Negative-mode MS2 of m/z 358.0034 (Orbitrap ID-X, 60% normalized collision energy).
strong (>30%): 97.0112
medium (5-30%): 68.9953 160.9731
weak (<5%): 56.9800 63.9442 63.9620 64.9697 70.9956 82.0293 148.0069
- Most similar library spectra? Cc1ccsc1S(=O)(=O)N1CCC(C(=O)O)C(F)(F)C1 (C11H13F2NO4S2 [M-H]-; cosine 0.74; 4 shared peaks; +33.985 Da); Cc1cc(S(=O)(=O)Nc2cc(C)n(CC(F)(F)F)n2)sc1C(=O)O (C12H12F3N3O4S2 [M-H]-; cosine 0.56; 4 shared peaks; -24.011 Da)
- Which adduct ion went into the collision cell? [M-H]-
- Neutral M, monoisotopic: 359.0109
- Possible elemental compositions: C11H12F3NO5S2 (-0.6 ppm), C8H13F4NO6S2 (-3.8 ppm), C15H10ClF3NO2P (+4.7 ppm); 68 CHNOPSFCl formulas within 5 ppm
- Formula: C11H12F3NO5S2
- Give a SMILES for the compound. Cc1csc(C(=O)O)c1S(=O)(=O)N1CCC(O)(C(F)(F)F)C1
